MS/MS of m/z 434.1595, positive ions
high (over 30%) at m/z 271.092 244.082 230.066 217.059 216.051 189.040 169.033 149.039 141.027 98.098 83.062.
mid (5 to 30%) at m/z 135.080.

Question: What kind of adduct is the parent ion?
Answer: [M+H]+
Question: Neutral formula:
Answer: C16H22F3N7O2S
Question: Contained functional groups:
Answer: sulfonamide, piperazine, trifluoromethyl
Question: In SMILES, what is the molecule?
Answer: O=S(=O)(N1CCCCCC1)N1CCN(c2ccc3nnc(C(F)(F)F)n3n2)CC1
Question: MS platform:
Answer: Bruker timsTOF Pro 2
Question: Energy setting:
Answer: 60 eV
Question: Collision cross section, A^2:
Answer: 191.6
